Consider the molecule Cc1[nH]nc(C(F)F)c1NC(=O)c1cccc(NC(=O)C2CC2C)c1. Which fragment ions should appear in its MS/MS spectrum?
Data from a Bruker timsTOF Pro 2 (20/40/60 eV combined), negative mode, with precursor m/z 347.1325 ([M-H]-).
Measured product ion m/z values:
mass: 131.038; 132.045; 214.088; 225.079; 239.083; 307.121; 327.126; 347.133
Abundance: 3; 10; 35; 23; 3; 100; 5; 7
assignment: -; C8H6NO-; -; -; -; C17H15N4O2-; C17H16FN4O2-; C17H17F2N4O2-
CCS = 185.0
